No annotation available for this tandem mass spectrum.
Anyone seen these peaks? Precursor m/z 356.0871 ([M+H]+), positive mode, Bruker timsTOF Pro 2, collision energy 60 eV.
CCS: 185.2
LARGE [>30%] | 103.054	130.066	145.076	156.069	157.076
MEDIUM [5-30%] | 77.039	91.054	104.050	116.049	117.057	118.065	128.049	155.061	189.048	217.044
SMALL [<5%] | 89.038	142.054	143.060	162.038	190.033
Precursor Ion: C18H15FN3O2S+
Formula: C18H14FN3O2S
Groups: amide; thioether; benzene ring; aryl fluoride
Smiles: O=C(CSc1nccn(-c2ccccc2)c1=O)Nc1ccccc1F
